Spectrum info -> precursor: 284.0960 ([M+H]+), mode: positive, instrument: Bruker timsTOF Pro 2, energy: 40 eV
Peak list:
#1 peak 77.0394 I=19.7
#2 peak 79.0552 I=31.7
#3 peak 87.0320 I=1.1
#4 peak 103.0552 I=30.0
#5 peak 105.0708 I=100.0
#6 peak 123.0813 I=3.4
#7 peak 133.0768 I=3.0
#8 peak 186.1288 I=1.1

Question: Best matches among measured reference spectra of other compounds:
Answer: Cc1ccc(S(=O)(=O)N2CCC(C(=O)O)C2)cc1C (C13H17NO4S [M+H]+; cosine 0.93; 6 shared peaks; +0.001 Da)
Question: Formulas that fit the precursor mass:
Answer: C8H12F3N5O3 (-1.8 ppm), C13H17NO4S (+3.2 ppm), C16H14ClN3 (+3.9 ppm); 25 CHNOPSFCl formulas within 10 ppm
Question: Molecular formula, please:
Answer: C13H17NO4S
Question: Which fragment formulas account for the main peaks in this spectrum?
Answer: 105.0708 C8H9+, 103.0552 C8H7+, 79.0552 C6H7+, 77.0394 C6H5+
Question: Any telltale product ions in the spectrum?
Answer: 77.0394 = phenyl
Question: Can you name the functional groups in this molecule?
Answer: carboxylic acid, sulfonamide, benzene ring, pyrrolidine
Question: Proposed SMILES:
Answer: CCc1cccc(S(=O)(=O)N2CCC(C(=O)O)C2)c1
Question: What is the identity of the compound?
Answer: 1-(3-ethylbenzenesulfonyl)pyrrolidine-3-carboxylic acid
